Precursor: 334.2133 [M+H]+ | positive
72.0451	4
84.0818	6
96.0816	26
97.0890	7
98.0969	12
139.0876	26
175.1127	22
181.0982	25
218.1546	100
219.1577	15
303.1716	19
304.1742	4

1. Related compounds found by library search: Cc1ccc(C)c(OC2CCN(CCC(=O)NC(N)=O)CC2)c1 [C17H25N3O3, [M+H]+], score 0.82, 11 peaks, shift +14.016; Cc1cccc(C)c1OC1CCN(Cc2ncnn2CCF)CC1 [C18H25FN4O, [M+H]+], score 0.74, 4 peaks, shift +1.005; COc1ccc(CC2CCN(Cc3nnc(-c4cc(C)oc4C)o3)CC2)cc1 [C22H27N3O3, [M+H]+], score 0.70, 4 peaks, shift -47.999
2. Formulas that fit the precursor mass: C11H27N9OS (+0.3 ppm), C18H27N3O3 (+2.3 ppm), C16H29F2N3S (+3.0 ppm), C17H32ClNO3 (-3.1 ppm), C16H24FN7 (-5.1 ppm); 18 CHNOPSFCl formulas within 10 ppm
3. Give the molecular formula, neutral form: C18H27N3O3
4. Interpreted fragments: 303.1716 C17H23N2O3+, 218.1546 C14H20NO+, 181.0982 C9H13N2O2+, 175.1127 C12H15O+, 139.0876 C7H11N2O+, 98.0969 C6H12N+, 97.0890 C6H11N+, 96.0816 C6H10N+
5. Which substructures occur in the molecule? amide; imide; tertiary amine; urea; benzene ring; piperidine
6. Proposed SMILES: CNC(=O)NC(=O)CCN1CCC(Oc2cc(C)ccc2C)CC1
7. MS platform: Bruker timsTOF Pro 2
8. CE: 40 eV
9. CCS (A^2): 188.1
